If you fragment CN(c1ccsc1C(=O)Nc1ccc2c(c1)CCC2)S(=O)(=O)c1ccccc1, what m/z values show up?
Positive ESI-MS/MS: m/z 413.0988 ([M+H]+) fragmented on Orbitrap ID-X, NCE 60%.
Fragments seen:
Tall:
95.049; 133.088; 140.016
Medium:
53.038; 77.038; 91.054; 105.033; 105.044; 112.021; 113.029; 138.000; 141.000; 216.048
Short:
110.006; 132.080; 201.024
